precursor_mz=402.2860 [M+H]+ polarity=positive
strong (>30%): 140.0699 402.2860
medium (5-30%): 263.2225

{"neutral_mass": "401.2791", "candidate_formulas": "C19H39ClF3N3 (+0.7 ppm), C22H35N5O2 (-0.9 ppm), C20H40N3O3P (-5.0 ppm); 11 CHNOPSFCl formulas within 5 ppm", "formula": "C22H35N5O2", "precursor_ion": "C22H36N5O2+", "fragments": "263.2225 C15H27N4+, 140.0699 C7H10NO2+", "groups": "amide; lactam; piperidine; pyrimidine", "smiles": "Cc1cc(CN(CC(C)C)C(=O)C2CCN(C)C(=O)C2)nc(N2CCCCC2)n1", "instrument": "Orbitrap ID-X", "collision_energy": "NCE 20"}
